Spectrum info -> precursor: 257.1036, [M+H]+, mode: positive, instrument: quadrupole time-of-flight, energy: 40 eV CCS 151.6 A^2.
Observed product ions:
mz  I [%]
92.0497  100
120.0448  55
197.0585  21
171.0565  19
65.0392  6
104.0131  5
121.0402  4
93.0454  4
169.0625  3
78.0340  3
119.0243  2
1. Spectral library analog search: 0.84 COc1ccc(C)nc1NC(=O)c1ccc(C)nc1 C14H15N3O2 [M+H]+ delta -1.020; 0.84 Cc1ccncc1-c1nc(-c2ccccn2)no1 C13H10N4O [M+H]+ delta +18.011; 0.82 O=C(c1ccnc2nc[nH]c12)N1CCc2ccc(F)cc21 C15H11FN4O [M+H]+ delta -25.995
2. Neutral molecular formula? C13H12N4O2
3. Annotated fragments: 120.0448 C7H6NO+; 104.0131 C6H2NO+; 92.0497 C6H6N+
4. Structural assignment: Cc1ncccc1C(=O)Nc1cccc(C(N)=O)n1
